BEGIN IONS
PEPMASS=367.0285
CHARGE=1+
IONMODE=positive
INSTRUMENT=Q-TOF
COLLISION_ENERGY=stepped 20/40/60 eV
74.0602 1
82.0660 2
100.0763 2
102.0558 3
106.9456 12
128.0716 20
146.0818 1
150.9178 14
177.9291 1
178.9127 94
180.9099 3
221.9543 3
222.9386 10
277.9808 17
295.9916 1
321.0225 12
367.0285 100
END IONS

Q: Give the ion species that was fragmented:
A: [M+H]+
Q: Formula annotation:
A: C13H16Cl2N2O4S
Q: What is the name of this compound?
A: 2-({[4-(2,5-dichlorothiophene-3-carbonyl)morpholin-2-yl]methyl}(methyl)amino)acetic acid
Q: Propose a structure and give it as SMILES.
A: CN(CC(=O)O)CC1CN(C(=O)c2cc(Cl)sc2Cl)CCO1
